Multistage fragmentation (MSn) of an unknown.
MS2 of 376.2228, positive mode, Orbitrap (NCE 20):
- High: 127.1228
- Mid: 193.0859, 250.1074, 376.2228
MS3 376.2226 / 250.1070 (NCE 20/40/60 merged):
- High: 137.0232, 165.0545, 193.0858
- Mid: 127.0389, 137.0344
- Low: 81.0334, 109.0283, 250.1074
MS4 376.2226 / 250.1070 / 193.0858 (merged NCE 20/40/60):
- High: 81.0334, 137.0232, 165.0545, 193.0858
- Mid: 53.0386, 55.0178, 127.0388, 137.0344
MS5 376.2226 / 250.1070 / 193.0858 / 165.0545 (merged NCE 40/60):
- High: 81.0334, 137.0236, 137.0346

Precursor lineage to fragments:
C20H30N3O4+, minus C7H14N2 gives C13H16NO4+, minus C2H3NO gives C11H13O3+, minus C2H4 gives C9H9O3+
adduct: [M+H]+
formula: C20H29N3O4
smiles: CCOc1ccc(C(=O)NCC(=O)N2CCN3CCCC3C2)cc1OCC
